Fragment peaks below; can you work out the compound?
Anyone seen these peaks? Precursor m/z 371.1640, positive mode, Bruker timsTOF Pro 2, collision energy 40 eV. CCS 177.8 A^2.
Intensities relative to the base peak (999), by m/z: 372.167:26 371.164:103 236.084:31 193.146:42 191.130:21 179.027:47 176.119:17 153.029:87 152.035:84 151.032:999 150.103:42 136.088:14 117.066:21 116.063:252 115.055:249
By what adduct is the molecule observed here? [M+H]+
Monoisotopic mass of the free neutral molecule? 370.1560
Which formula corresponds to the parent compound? C20H23ClN4O
Output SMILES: C1(C(=O)N2CCCN(c3ccc(C)nn3)CC2)(c2cccc(Cl)c2)CC1
Identified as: 1-[1-(3-chlorophenyl)cyclopropanecarbonyl]-4-(6-methylpyridazin-3-yl)-1,4-diazepane
